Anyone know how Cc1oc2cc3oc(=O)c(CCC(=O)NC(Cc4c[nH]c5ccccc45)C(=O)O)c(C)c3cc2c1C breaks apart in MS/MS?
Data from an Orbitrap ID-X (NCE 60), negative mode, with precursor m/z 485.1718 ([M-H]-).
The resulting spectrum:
<mz_array>41.9979 58.0291 66.0341 67.0182 72.0083 74.0239 82.0291 96.0446 110.0238 116.0496 124.0393 142.0650 159.0915 161.0595 203.0810 266.0568</mz_array>
<intensity_array>0.08 0.07 0.06 0.15 0.09 0.78 0.06 0.10 0.60 1.00 0.89 0.28 0.13 0.18 0.23 0.06</intensity_array>
<label>"CNO-" "C2H4NO-" "" "" "C2H2NO2-" "C2H4NO2-" "C4H4NO-" "C5H6NO-" "C5H4NO2-" "C8H6N-" "C6H6NO2-" "C10H8N-" "C10H11N2-" "" "C11H11N2O2-" "C16H10O4-"</label>
